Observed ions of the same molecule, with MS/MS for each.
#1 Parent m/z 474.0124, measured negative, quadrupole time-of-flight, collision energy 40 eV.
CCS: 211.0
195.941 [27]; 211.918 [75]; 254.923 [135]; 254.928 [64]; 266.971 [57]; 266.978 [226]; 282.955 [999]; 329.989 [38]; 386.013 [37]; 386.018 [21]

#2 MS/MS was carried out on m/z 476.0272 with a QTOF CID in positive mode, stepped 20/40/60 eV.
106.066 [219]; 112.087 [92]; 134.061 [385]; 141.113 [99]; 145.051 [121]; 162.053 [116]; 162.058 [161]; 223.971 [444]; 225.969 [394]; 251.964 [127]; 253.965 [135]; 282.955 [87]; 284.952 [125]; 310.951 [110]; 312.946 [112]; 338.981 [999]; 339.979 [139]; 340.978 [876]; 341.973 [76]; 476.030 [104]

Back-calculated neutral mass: 475.0197 from 474.0124 as [M-H]-, 475.0199 from 476.0272 as [M+H]+.
formula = C20H18BrN3O4S
fragments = from the [M-H]- precursor, 282.955 C10H8BrN2OS-, 254.923 C8H4BrN2OS-
smiles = C(=O)(Nc1ccc2c(c1)OCO2)C(C)Sc1nc2ccc(Br)cc2c(=O)n1CC
